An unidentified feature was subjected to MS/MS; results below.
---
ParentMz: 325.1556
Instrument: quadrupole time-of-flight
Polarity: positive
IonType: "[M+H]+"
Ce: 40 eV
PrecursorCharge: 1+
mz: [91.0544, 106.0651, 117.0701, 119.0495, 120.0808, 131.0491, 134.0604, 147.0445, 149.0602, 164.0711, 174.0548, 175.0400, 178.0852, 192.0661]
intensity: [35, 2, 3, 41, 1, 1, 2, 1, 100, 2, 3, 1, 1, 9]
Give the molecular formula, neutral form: C19H20N2O3
Moieties: urea, benzene ring
Any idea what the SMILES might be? O=C(NCCc1ccc2c(c1)OCO2)N1CCC1c1ccccc1
